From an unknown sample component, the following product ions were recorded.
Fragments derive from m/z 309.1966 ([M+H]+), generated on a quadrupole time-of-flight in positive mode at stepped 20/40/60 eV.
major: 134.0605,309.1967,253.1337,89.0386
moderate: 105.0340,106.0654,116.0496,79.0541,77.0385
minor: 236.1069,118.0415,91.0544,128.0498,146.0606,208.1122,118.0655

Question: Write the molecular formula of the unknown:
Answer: C20H24N2O
Question: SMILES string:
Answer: NCc1ccc(C(=O)N2CCc3cc(C(C)(C)C)ccc32)cc1
